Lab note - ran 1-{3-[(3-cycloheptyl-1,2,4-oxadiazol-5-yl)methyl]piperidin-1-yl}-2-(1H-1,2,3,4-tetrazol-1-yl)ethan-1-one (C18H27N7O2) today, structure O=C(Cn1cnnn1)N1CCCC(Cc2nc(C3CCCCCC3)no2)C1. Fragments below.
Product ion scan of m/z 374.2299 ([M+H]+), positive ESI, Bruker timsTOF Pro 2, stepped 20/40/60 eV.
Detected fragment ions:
139.123 (100) (C8H15N2+)
208.109 (71) (C10H14N3O2+)
346.224 (49)
126.092 (40) (C7H12NO+)
180.114 (39) (C9H14N3O+)
124.076 (22) (C7H10NO+)
96.081 (20) (C6H10N+)
262.192 (18) (C15H24N3O+)
151.087 (12) (C8H11N2O+)
165.103 (11) (C9H13N2O+)
151.124 (10) (C9H15N2+)
163.087 (8) (C9H11N2O+)
81.071 (8) (C6H9+)
318.229 (8)
80.050 (7) (C5H6N+)
374.230 (7) (C18H28N7O2+)
137.108 (6) (C8H13N2+)
Collision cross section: 189.1
